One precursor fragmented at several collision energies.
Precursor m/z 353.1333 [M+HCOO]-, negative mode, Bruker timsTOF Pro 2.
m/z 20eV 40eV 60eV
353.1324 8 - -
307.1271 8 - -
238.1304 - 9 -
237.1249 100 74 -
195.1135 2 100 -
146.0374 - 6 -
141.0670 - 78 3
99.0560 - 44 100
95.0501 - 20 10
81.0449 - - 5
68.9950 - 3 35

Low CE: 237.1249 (C12H17N2O3-) most intense. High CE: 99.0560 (C4H7N2O-) most intense.
Key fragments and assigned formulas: 237.1249 C12H17N2O3-, 195.1135 C10H15N2O2-, 141.0670 C6H9N2O2-, 99.0560 C4H7N2O-, 95.0501 C6H7O-, 68.9950 CF3-. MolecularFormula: C13H19F3N2O3. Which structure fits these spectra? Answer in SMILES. CC(=O)N1CC(C(=O)N2CCCC(O)(C(F)(F)F)CC2)C1. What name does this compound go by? 1-{3-[4-hydroxy-4-(trifluoromethyl)azepane-1-carbonyl]azetidin-1-yl}ethan-1-one.
